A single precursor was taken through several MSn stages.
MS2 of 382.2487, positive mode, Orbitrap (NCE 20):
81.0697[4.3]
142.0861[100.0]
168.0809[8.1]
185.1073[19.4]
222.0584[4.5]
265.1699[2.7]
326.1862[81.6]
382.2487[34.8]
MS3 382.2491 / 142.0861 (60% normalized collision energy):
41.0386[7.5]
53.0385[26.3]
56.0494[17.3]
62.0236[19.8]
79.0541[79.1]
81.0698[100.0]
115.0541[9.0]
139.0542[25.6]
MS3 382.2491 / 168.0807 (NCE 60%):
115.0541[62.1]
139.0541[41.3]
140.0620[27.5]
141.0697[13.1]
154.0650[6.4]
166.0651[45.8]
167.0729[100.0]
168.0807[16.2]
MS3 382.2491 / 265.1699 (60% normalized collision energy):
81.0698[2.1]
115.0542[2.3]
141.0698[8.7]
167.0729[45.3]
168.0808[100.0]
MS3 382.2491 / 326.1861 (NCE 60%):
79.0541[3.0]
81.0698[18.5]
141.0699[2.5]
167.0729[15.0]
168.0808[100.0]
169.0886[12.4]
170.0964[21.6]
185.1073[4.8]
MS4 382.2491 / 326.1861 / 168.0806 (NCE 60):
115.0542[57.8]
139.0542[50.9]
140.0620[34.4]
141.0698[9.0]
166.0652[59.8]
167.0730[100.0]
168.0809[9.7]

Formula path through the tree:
C23H32N3O2+, minus C16H20N2 gives C7H12NO2+
C23H32N3O2+, minus C11H22N2O2 gives C12H10N+
C23H32N3O2+, minus C5H11NO2 gives C18H21N2+
C23H32N3O2+, minus C4H8 gives C19H24N3O2+, minus C7H14N2O2 gives C12H10N+
adduct: [M+H]+
formula: C23H31N3O2
smiles: CC(C)(C)OC(=O)NC1CCC(NCc2cccc(-c3ccncc3)c2)CC1
